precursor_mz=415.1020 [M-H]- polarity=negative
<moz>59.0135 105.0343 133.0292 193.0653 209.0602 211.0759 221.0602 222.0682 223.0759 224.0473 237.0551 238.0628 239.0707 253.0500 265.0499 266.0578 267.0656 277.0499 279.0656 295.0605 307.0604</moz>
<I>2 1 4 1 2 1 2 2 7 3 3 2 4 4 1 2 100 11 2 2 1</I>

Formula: C21H20O9
Fragments: 277.0499 C17H9O4-, 267.0656 C16H11O4-, 253.0500 C15H9O4-, 239.0707 C15H11O3-, 224.0473 C14H8O3-, 223.0759 C15H11O2-, 133.0292 C8H5O2-
Neutral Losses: C6H10O5 (an anhydrohexose) to 253.0500
Class: Phenylpropanoids and polyketides > Isoflavonoids > Isoflavonoid C-glycosides
Np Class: Shikimates and Phenylpropanoids; Isoflavonoids
Smiles: c1oc2c(C3OC(CO)C(O)C(O)C3O)c(O)ccc2c(=O)c1-c1ccc(O)cc1
Name: Puerarin
Main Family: Fabaceae
Instrument: Orbitrap ID-X
Collision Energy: NCE 60
